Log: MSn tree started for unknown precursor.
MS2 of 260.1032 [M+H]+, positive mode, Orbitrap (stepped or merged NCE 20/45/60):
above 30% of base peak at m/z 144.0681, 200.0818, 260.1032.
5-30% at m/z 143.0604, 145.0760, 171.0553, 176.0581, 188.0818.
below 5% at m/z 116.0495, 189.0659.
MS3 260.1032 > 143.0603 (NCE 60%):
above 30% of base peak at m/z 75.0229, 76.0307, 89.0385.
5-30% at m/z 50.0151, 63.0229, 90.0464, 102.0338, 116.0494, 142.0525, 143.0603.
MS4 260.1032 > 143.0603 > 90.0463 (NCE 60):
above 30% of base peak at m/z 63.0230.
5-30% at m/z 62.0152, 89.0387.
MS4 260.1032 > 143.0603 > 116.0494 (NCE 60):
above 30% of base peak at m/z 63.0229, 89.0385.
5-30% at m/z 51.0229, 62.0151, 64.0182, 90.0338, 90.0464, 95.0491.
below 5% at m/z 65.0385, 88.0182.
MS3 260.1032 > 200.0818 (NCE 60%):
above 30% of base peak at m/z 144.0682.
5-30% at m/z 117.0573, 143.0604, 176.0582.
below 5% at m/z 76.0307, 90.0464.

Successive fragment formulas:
C13H14N3O3+ -(C4H7NO3)-> C9H7N2+ -(CHN)-> C8H6N+
C13H14N3O3+ -(C2H4O2)-> C11H10N3O+
Formula: C13H13N3O3
Smiles: O=C(O)CCNC(=O)c1cccc(-n2ccnc2)c1
